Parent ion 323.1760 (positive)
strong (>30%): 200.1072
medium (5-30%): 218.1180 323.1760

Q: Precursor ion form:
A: [M+H]+
Q: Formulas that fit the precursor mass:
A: C14H28Cl2N4 (-1.2 ppm), C20H22N2O2 (+1.8 ppm), C10H20F2N8O2 (+3.1 ppm); 15 CHNOPSFCl formulas within 5 ppm
Q: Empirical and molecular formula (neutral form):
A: C20H22N2O2
Q: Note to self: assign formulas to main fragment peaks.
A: 200.1072 C13H14NO+
Q: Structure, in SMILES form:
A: C1CCCCC1=Nc1ccccc1C(=O)Nc1ccccc1OC
Q: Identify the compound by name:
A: 2-(cyclohexylideneamino)-N-(2-methoxyphenyl)benzamide
Q: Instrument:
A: Orbitrap ID-X
Q: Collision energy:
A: NCE 20
